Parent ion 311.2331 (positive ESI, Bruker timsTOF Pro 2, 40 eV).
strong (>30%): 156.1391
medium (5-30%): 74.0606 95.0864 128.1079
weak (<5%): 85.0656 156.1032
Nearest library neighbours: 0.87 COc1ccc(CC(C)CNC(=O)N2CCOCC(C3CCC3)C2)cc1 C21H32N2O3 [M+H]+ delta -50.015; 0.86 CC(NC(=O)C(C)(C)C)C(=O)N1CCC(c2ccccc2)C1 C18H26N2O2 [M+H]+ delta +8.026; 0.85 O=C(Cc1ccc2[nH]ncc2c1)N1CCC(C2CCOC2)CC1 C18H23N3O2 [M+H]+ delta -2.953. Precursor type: [M+H]+. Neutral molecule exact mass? 310.2256. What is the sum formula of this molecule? C17H30N2O3. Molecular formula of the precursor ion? C17H31N2O3+. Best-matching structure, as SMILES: CC(NC(=O)C(C)(C)C)C(=O)N1CCOCC(C2CCC2)C1.
